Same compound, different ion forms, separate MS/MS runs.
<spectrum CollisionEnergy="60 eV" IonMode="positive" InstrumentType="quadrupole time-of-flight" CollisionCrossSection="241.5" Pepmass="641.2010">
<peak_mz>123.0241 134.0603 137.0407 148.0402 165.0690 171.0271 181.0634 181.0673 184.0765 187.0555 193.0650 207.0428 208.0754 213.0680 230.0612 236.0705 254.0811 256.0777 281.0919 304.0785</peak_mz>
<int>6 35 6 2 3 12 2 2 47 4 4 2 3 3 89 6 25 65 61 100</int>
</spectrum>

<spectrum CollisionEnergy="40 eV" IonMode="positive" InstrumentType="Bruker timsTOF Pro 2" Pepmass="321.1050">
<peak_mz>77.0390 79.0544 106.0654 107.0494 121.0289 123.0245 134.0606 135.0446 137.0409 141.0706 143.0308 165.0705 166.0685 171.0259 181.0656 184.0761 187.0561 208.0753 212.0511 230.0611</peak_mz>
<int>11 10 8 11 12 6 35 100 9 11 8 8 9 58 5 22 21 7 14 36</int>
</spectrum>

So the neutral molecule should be 320.0969 from 641.2010 as [2M+H]+, 320.0977 from 321.1050 as [M+H]+.
{"formula": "C16H14F2N2O3", "fragments": "from the [2M+H]+ precursor, 304.0785 C16H12F2NO3+; 281.0919 C16H13N2O3+; 254.0811 C15H12NO3+; 184.0765 C9H11FNO2+; 134.0603 C8H8NO+", "smiles": "c1(OC(F)F)cccc(C(=O)NCc2cccc(C(N)=O)c2)c1"}
